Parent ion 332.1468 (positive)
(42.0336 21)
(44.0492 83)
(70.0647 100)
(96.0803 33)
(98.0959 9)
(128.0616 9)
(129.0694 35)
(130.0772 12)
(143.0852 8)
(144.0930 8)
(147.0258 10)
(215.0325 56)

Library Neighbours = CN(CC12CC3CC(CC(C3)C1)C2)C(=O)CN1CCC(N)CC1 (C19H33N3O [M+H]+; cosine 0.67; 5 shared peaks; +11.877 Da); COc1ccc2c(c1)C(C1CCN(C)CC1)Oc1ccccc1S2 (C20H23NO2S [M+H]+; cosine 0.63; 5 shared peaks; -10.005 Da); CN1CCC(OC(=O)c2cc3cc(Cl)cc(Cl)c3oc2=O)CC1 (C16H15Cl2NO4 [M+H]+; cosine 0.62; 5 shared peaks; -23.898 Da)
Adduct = [M+H]+
Neutral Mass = 331.1406
Formula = C19H22FNOS
Rdbe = 9
Smiles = CN1CCC(C(O)c2ccccc2Sc2ccccc2F)CC1
Instrument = Orbitrap ID-X
Collision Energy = NCE 60
